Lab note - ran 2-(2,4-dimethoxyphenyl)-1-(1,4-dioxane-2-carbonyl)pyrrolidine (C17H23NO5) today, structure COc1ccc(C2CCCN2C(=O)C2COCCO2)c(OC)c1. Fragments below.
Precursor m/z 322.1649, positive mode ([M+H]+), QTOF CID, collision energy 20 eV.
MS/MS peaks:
70.065:18 87.044:3 132.066:4 151.076:5 156.102:6 184.097:38 191.107:100 208.133:4 322.165:22
Ion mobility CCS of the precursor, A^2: 170.5
